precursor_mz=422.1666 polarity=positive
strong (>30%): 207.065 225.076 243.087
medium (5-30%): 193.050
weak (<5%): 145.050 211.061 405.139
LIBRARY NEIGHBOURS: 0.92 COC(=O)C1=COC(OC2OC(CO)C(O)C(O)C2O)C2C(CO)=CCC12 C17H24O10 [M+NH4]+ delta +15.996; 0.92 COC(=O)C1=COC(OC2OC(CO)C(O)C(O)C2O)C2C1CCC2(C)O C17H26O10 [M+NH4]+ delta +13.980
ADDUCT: [M+NH4]+
FORMULA: C17H24O11
CLASS: Lipids and lipid-like molecules > Prenol lipids > Terpene glycosides
SMILES: COC(=O)C1=COC(OC2OC(CO)C(O)C(O)C2O)C2C(C)CC(=O)C12O
NAME: Hastatoside
INSTRUMENT: Orbitrap ID-X
COLLISION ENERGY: NCE 15
